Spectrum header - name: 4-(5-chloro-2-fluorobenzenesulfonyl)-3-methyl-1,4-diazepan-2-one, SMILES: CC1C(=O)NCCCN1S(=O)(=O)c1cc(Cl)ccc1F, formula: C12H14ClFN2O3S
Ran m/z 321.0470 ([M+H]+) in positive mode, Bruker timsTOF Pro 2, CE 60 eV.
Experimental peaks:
Dominant [above 30% of base peak]: 128.9907 [C6H3ClF+] | Intermediate [5-30%]: 108.9846,156.9973,192.9531 [C6H3ClFO2S+] | Minor [below 5%]: 116.9907,144.9862,74.0155 [C6H2+],94.0213 [C6H3F+]
CCS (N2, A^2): 166.2
